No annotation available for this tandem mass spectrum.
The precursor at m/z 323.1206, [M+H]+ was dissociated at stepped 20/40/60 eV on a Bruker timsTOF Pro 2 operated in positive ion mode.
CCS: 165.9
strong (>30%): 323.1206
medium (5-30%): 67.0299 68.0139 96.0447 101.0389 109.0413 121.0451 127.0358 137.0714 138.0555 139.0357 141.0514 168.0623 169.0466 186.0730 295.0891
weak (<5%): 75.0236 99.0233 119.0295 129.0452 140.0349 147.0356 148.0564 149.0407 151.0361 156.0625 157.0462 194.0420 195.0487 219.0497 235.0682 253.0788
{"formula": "C16H16F2N2O3", "groups": "amide; benzene ring; aryl fluoride", "smiles": "O=C(NC1(c2c(F)cccc2F)COC1)c1c(CC)noc1C"}
